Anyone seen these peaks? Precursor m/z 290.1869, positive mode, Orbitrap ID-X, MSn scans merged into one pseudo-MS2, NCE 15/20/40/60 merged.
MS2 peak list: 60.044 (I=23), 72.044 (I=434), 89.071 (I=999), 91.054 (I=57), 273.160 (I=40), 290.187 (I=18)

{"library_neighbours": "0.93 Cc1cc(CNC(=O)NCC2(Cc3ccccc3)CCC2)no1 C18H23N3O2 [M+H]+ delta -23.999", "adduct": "[M+H]+", "neutral_mass": "289.1790", "formula": "C16H23N3O2", "fragments": "91.054 C7H7+, 89.071 C3H9N2O+, 72.044 C3H6NO+", "diagnostic_ions": "91.054 = benzyl/tropylium", "smiles": "NC(=O)CCNC(=O)NC1CCC(c2ccccc2)CC1"}
